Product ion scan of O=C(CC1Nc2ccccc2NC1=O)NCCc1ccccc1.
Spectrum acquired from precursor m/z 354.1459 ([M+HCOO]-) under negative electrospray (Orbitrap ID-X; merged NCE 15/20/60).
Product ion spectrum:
# medium (5-30%)
44.9977	58.0292 [C2H4NO-]
# strong (30-100%)
107.0608 [C6H7N2-]	145.0400 [C8H5N2O-]	308.1405
